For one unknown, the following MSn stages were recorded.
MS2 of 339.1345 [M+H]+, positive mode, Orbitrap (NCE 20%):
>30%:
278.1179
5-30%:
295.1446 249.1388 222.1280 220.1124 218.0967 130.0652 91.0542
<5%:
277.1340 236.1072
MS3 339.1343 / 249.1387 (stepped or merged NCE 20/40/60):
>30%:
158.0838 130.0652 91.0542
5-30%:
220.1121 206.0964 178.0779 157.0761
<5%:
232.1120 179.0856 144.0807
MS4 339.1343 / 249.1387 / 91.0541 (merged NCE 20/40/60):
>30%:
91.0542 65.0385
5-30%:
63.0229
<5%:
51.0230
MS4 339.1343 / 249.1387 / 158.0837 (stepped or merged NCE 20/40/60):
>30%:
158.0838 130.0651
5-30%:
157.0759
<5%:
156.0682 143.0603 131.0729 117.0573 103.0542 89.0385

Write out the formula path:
C19H19N2O4+, minus C2H2O4 gives C17H17N2+, minus C10H10N2 gives C7H7+
C19H19N2O4+, minus C2H2O4 gives C17H17N2+, minus C7H7 gives C10H10N2+
{"formula": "C19H18N2O4", "class": "Organoheterocyclic compounds > Indoles and derivatives > Indolyl carboxylic acids and derivatives", "smiles": "O=C(NC(Cc1c[nH]c2ccccc12)C(=O)O)OCc1ccccc1"}
